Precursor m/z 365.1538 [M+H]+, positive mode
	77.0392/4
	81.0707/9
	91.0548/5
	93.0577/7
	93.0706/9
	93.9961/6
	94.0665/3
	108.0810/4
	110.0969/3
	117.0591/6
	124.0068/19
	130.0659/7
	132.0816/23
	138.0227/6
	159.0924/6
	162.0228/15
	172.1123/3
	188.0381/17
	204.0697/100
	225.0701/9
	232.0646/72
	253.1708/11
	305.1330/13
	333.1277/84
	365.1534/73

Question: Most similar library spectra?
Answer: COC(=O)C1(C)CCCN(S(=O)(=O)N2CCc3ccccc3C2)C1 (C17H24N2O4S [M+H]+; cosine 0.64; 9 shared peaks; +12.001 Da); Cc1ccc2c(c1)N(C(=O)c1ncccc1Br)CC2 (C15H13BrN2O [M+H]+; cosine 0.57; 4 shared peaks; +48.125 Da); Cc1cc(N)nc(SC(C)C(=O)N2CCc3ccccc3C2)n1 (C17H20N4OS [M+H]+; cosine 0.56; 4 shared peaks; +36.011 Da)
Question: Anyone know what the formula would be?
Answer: C18H24N2O4S
Question: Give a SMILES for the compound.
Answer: COC(=O)C1CC2CCC1N(S(=O)(=O)N1CCc3ccccc3C1)C2
Question: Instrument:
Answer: Bruker timsTOF Pro 2
Question: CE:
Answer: 20/40/60 eV combined
Question: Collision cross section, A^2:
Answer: 174.3
